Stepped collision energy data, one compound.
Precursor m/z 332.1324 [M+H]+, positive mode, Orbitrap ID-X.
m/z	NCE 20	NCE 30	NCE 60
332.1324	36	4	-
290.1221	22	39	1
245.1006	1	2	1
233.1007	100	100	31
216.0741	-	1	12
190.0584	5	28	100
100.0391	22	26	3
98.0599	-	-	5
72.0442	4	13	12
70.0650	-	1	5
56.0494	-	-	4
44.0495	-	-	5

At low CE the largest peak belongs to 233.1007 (C9H12F3N4+); by high CE, 190.0584 (C7H7F3N3+) is largest.
1. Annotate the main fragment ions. 290.1221 C11H15F3N5O+, 233.1007 C9H12F3N4+, 216.0741 C9H9F3N3+, 190.0584 C7H7F3N3+, 100.0391 C4H6NO2+, 72.0442 C3H6NO+
2. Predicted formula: C13H16F3N5O2
3. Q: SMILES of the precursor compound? CC(=O)NCC(=O)N1CCN(c2cc(C(F)(F)F)ncn2)CC1
